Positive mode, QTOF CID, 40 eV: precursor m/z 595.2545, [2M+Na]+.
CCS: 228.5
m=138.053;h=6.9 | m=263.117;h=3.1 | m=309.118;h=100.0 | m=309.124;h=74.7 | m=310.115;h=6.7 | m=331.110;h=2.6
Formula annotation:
C16H18N2O3
SMILES:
Cc1oc(-c2ccccc2)nc1CN1CCCC1C(=O)O
